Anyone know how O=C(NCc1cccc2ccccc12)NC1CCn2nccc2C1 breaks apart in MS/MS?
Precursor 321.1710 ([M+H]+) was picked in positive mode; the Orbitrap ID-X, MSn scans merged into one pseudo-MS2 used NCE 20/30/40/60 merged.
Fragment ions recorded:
121.0757 / 100
141.0696 / 47
176.1070 / 40
105.0697 / 37
115.0541 / 34
81.0446 / 30
321.1710 / 27
164.0817 / 24
94.0649 / 15
138.1023 / 9
53.0385 / 8
146.0711 / 7
189.1134 / 6
79.0541 / 5
54.0338 / 4
80.0493 / 4
